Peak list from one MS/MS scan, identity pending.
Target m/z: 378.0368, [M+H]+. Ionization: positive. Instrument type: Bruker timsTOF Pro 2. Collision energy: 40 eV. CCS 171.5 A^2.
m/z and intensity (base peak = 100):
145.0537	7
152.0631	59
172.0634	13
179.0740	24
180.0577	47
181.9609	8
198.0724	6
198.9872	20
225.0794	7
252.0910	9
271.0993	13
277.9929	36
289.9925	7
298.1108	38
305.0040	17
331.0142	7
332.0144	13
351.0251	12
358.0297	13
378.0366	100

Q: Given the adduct [M+H]+, what is the neutral mass? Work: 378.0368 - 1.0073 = 377.0295 Da.
Allowing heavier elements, C15H13BrFN5O fits at +2.1 ppm (RDBE 11).
Interpretation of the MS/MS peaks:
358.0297 C15H13BrN5O+, loss of hydrogen fluoride (FH)
332.0144 C13H11BrN5O+, loss of C2H3F
298.1108 C15H13FN5O+, loss of hydrogen bromide (BrH)
Fragment-to-structure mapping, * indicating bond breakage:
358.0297 *CCn1cc(Nc2cc(Oc3ccccc3Br)ncn2)cn1
332.0144 *n1cc(Nc2cc(Oc3ccccc3Br)ncn2)cn1
298.1108 *c1ccccc1Oc1cc(Nc2cnn(CCF)c2)ncn1
Hit: 6-(2-bromophenoxy)-N-[1-(2-fluoroethyl)-1H-pyrazol-4-yl]pyrimidin-4-amine, C15H13BrFN5O, FCCn1cc(Nc2cc(Oc3ccccc3Br)ncn2)cn1
Other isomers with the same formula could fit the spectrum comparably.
